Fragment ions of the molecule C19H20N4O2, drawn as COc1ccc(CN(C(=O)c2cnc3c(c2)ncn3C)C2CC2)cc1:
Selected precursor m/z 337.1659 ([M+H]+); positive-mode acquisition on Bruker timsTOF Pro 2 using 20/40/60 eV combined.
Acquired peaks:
      M/Z    height annotation
-----------------------------
  337.167       999 C19H21N4O2+
  133.064       668    C9H9O+
  121.065       299    C8H9O+
  201.078       232 C10H9N4O+
  132.056       107   C7H6N3+
  147.079        98  C10H11O+
  161.095        96  C11H13O+
  188.081        69
  215.093        42 C11H11N4O+
  105.045        26
  146.072        25
  162.066        25  C8H8N3O+
  106.051        23
CCS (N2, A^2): 188.6
